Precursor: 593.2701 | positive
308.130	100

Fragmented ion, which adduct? [2M+Na]+. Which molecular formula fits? C14H23NO3S. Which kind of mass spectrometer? Bruker timsTOF Pro 2. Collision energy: 40 eV. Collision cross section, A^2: 236.7.
